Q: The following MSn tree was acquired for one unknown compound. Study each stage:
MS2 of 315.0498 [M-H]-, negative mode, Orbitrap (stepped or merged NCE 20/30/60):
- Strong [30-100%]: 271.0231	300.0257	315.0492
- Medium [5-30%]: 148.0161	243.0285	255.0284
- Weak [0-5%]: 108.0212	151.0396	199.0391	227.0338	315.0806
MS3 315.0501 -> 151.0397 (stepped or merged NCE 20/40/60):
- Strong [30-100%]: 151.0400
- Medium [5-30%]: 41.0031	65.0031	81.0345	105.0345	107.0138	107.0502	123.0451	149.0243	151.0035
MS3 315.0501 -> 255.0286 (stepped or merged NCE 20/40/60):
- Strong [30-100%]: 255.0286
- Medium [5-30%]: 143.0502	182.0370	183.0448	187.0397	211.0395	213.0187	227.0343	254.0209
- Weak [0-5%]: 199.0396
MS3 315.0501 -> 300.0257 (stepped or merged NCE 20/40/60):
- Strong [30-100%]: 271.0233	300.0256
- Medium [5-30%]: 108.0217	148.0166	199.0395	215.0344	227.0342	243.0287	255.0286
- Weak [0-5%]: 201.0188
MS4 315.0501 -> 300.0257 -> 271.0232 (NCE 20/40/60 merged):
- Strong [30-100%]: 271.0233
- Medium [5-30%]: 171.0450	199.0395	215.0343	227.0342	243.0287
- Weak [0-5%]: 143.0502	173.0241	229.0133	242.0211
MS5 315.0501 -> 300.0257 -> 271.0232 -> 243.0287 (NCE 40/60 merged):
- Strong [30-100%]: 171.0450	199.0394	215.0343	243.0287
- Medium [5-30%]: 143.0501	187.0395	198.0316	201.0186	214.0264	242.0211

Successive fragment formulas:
C16H11O7- -(C8H4O4)-> C8H7O3-
C16H11O7- -(C2H4O2)-> C14H7O5-
C16H11O7- -(CH3)-> C15H8O7- -(CHO)-> C14H7O6- -(CO)-> C13H7O5-
Formula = C16H12O7
Smiles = COc1c(-c2ccc(O)c(O)c2)oc2cc(O)cc(O)c2c1=O
Name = 3-O-Methylquercetin
Reported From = Cistus laurifolius, Vitex polygama and 65 more
